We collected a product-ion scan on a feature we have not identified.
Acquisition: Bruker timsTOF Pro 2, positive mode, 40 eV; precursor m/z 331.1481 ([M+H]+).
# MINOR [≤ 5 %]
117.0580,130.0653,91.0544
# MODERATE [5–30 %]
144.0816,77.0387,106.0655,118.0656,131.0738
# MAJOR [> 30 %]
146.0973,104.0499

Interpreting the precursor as [M+H]+ gives M = 331.1481 - 1.0073, i.e. 330.1408 Da.
Neutral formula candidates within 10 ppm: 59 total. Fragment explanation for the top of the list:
C11H22N8S2 -0.2 ppm, 100%
C16H16F2N6 +1.1 ppm, 100%
C18H22N2O2S +1.9 ppm, 100%
C13H17F3N6O -2.3 ppm, 100%
C10H18N8O5 +2.4 ppm, 100%
Same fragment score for C18H22N2O2S and C11H22N8S2; reported formula C18H22N2O2S (error +1.9 ppm, RDBE 9).
Explained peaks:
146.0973 C10H12N+, loss of C8H11NO2S
144.0816 C10H10N+, loss of C8H13NO2S
131.0738 C9H9N+, loss of C9H14NO2S
130.0653 C9H8N+, loss of C9H15NO2S
118.0656 C8H8N+, loss of C10H15NO2S
117.0580 C8H7N+, loss of C10H16NO2S
106.0655 C7H8N+, loss of C11H15NO2S
104.0499 C7H6N+, loss of C11H17NO2S
77.0387 C6H5+, loss of C12H18N2O2S; phenyl
Matched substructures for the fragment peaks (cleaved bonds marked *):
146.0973 *C1CCN(c2ccccc2)C1
144.0816 *C1CCN(c2ccccc2)C1
131.0738 *CCN(C*)c1ccccc1
130.0653 *CCN(C*)c1ccccc1
Our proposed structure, CCS(=O)(=O)c1ccc(NC2CCN(c3ccccc3)C2)cc1, matches the formula C18H22N2O2S.
WARNING: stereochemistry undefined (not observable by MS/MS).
